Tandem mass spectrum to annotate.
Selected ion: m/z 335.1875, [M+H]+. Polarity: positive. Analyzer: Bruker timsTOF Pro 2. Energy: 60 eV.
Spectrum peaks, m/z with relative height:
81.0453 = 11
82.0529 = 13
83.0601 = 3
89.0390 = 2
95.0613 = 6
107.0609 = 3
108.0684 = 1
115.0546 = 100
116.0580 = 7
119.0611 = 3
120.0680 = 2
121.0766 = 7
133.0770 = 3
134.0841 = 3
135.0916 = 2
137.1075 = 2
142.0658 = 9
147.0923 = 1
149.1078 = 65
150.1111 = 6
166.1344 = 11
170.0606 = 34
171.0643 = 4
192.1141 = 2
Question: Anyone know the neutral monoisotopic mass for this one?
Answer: 334.1794
Question: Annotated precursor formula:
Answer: C20H23N4O+
Question: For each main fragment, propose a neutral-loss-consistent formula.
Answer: 170.0606 C11H8NO+; 149.1078 C9H13N2+; 82.0529 C4H6N2+
Question: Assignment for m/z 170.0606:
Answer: C11H8NO+
Question: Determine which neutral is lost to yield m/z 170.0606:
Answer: C9H15N3
Question: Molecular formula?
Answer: C20H22N4O
Question: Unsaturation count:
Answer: 12
Question: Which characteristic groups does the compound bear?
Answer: amide; benzene ring; piperidine; imidazole
Question: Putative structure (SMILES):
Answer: O=C(c1ccc(-c2ccccc2)[nH]1)N1CCC(Cc2ncc[nH]2)CC1
Question: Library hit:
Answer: 4-[(1H-imidazol-2-yl)methyl]-1-(5-phenyl-1H-pyrrole-2-carbonyl)piperidine
